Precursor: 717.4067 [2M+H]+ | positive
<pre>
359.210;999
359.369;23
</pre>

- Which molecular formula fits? C19H26N4O3
- Peak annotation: 359.210 C19H27N4O3+
- Instrument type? Bruker timsTOF Pro 2
- Energy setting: 40 eV
- CCS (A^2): 272.8
